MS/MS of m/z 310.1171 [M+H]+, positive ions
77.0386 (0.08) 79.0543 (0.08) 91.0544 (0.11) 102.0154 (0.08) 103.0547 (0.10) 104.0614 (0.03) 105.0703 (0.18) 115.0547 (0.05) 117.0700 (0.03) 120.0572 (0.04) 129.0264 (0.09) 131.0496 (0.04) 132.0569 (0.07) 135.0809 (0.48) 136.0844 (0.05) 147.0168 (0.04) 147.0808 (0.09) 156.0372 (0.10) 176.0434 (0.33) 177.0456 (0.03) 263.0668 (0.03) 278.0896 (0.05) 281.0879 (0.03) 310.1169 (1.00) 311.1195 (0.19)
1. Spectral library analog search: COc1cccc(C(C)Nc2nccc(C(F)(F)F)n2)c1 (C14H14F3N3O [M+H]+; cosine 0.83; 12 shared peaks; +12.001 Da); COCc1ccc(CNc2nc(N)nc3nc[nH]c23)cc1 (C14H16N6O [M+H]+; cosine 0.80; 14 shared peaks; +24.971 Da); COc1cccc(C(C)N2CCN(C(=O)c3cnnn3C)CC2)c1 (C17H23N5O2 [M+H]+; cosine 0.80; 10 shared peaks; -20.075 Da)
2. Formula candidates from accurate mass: C12H15F4N3O2 (-0.7 ppm), C15H14F3N3O (+3.0 ppm), C8H11F4N9 (+8.0 ppm); 38 CHNOPSFCl formulas within 10 ppm
3. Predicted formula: C15H14F3N3O
4. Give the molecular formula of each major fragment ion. 176.0434 C6H5F3N3+; 135.0809 C9H11O+; 105.0703 C8H9+
5. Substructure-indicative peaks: 91.0544 = benzyl/tropylium; 77.0386 = phenyl
6. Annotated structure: COc1ccc2c(c1)CN(c1nccc(C(F)(F)F)n1)CC2
7. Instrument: Bruker timsTOF Pro 2
8. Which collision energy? 20/40/60 eV combined
9. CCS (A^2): 169.6
